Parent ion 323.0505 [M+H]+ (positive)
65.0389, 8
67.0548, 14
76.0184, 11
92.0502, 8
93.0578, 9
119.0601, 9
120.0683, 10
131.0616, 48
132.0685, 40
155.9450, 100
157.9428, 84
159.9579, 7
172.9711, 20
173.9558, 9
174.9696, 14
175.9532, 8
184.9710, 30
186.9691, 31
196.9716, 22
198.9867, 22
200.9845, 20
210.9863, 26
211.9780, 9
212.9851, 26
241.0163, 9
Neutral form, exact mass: 322.0429. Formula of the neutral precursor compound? C13H15BrN4O. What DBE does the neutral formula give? 8. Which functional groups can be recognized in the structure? pyridine; piperidine; aryl bromide. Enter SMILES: Cc1noc(C2CCCN(c3cc(Br)ccn3)C2)n1. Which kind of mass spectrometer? Bruker timsTOF Pro 2. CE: 60 eV. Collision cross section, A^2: 160.9.
